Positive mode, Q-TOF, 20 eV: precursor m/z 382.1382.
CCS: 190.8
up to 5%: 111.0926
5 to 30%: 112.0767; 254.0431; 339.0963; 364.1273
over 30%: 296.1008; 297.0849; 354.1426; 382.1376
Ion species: [M+H]+
Molecular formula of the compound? C18H18F3N3O3
Give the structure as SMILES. Cc1oc(-c2cccc(C(F)(F)F)c2)nc1C(=O)N1CCNC(=O)C1(C)C
Compound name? 3,3-dimethyl-4-{5-methyl-2-[3-(trifluoromethyl)phenyl]-1,3-oxazole-4-carbonyl}piperazin-2-one
